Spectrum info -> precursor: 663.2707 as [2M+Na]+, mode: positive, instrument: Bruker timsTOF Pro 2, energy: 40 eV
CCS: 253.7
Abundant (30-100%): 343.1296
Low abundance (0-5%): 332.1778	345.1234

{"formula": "C16H21ClN4O", "fragments": "343.1296 C16H21ClN4NaO+"}
